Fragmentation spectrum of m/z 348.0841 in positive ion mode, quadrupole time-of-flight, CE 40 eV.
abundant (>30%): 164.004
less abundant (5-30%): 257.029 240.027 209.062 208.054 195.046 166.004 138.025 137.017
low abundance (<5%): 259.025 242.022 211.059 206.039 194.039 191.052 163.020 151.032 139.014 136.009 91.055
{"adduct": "[M+H]+", "neutral_mass": "347.0762", "fragments": "209.062 C11H13O2S+, 164.004 C7H4N2OS+, 137.017 C6H5N2S+", "formula": "C16H17N3O2S2", "smiles": "O=C(Cc1cn2ccsc2n1)NCCS(=O)Cc1ccccc1"}
